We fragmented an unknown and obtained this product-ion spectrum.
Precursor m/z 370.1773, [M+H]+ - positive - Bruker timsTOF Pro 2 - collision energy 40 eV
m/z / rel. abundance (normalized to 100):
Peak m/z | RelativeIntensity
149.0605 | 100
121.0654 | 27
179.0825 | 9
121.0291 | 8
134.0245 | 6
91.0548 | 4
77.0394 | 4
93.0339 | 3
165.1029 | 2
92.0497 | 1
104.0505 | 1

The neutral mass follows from [M+H]+ as 370.1773 - 1.0073 = 369.1700 Da.
There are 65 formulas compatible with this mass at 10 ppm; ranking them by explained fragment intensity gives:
C17H24FN3O5 +0.1 ppm, 100%
C13H23N9O2S +1.3 ppm, 100%
C20H23N3O4 +3.2 ppm, 100%
Tie-break: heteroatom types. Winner C20H23N3O4 (+3.2 ppm, RDBE 11); runner-up C17H24FN3O5 needs more element kinds.
Major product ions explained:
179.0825 C9H11N2O2+, loss of C11H13NO2
149.0605 C9H9O2+, loss of C11H15N3O2
134.0245 C7H4NO2+, loss of C13H20N2O2
121.0654 C8H9O+, loss of C12H15N3O3
121.0291 C7H5O2+, loss of C13H19N3O2
91.0548 C7H7+, loss of C13H17N3O4
77.0394 C6H5+, loss of C14H19N3O4; phenyl
Fragment-to-structure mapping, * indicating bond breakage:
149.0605 *C(=O)c1cccc(OCC)c1
121.0654 *c1cccc(OCC)c1
121.0291 *Oc1cccc(C(*)=O)c1
77.0394 *c1cccc(*)c1
Name: 5-[2-(3-ethoxybenzoyl)-2-azabicyclo[2.1.1]hexan-5-yl]-N,N-dimethyl-1,3-oxazole-4-carboxamide; Formula: C20H23N3O4; SMILES: CCOc1cccc(C(=O)N2CC3CC2C3c2ocnc2C(=O)N(C)C)c1
